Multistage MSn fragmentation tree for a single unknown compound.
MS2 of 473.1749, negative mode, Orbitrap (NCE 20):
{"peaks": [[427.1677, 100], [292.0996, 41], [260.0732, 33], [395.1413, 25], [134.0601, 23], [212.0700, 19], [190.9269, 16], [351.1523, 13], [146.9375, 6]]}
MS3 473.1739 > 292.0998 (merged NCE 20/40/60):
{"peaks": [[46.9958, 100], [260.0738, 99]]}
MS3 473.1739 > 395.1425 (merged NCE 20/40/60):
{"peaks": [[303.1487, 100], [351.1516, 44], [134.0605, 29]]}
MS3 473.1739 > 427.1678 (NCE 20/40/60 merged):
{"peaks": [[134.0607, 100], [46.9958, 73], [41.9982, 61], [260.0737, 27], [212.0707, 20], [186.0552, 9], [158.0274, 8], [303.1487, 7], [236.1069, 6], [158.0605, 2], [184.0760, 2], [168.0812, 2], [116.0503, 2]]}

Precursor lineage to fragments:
C24H29N2O6S- -(C9H11NO3)-> C15H18NO3S-
C24H29N2O6S- -(C2H6O3)-> C22H23N2O3S-
C24H29N2O6S- -(CH2O2)-> C23H27N2O4S-
1. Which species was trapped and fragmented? [M+HCOO]-
2. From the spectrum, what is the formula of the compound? C23H28N2O4S
3. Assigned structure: COC(=O)C(CCSC)NC(=O)C(Cc1ccccc1)NC(=O)c1ccc(C)cc1
